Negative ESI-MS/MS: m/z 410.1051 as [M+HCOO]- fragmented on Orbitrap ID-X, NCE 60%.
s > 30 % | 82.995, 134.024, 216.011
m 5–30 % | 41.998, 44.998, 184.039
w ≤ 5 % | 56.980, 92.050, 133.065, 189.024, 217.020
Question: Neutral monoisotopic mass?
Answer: 365.1086
Question: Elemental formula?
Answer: C21H19NO3S
Question: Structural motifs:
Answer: amide, ketone, benzene ring, thiophene
Question: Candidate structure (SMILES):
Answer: Cc1ccc(C(=O)COc2cccc(NC(=O)c3cccs3)c2)cc1C
